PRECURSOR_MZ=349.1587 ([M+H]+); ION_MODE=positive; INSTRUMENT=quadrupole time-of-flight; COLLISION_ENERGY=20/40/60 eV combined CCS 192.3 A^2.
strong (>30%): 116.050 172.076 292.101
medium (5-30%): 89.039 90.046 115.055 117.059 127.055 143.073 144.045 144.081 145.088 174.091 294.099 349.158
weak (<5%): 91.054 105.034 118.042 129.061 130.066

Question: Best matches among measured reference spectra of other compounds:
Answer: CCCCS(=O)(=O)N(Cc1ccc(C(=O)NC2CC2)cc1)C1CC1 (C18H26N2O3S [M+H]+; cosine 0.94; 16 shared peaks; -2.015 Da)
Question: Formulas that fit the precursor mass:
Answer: C18H24N2O3S (+1.9 ppm), C17H29ClO3S (-3.4 ppm), C16H21FN6S (-5.2 ppm), C18H27ClF2S (+6.9 ppm), C13H22F2N6OS (-8.5 ppm); 67 CHNOPSFCl formulas within 10 ppm
Question: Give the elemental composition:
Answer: C18H24N2O3S
Question: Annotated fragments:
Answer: 292.101 C15H18NO3S+, 172.076 C11H10NO+, 144.081 C10H10N+, 144.045 C9H6NO+, 143.073 C10H9N+, 117.059 C5H11NS+, 116.050 C8H6N+, 89.039 C7H5+
Question: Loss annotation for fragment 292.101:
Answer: C3H7N
Question: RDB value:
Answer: 8
Question: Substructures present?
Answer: amide, sulfonamide, benzene ring
Question: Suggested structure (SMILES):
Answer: O=C(NC1CC1)c1ccc(CN(C2CC2)S(=O)(=O)CC2CC2)cc1
